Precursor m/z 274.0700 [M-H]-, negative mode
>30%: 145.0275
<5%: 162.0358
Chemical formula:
C12H12F3NO3
Top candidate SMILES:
CN(CCC(=O)O)C(=O)c1ccccc1C(F)(F)F
Which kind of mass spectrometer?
Bruker timsTOF Pro 2
Which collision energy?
40 eV
Collision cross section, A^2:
157.6
